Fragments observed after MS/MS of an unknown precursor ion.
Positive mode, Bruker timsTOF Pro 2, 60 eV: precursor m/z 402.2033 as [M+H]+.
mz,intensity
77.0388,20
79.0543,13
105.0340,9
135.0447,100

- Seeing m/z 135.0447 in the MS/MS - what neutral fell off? C13H21N3O3
- Write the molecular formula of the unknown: C21H27N3O5
- SMILES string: CCOC1(c2nc(C3CCCO3)no2)CCN(Cc2cccc3c2OCO3)CC1
